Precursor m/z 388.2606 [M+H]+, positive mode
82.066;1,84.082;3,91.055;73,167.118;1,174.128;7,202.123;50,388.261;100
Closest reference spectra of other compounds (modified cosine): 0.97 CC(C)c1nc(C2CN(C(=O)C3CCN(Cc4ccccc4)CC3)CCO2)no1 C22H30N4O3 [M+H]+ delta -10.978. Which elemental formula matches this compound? C22H33N3O3. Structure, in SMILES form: COCCC(=O)N1CCC(NC(=O)C2CCN(Cc3ccccc3)CC2)CC1. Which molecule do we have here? 1-benzyl-N-[1-(3-methoxypropanoyl)piperidin-4-yl]piperidine-4-carboxamide. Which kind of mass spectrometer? Bruker timsTOF Pro 2. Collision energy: stepped 20/40/60 eV. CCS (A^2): 192.2.
